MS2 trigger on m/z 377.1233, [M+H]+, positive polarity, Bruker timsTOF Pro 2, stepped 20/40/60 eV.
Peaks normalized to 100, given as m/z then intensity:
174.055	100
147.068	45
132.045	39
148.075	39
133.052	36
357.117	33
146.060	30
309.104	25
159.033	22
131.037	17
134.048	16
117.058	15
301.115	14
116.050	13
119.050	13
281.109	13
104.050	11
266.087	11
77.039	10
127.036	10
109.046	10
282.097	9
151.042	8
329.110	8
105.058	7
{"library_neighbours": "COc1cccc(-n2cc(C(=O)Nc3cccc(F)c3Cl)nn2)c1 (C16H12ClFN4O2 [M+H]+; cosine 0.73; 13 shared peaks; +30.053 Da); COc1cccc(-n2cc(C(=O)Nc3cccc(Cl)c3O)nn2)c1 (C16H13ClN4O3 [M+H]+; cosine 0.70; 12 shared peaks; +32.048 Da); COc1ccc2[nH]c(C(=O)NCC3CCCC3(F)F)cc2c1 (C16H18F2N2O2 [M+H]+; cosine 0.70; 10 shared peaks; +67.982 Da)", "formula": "C18H15F3N4O2", "fragments": "357.117 C18H15F2N4O2+", "smiles": "COc1cccc(-n2cc(C(=O)NCC(F)(F)c3cccc(F)c3)nn2)c1"}
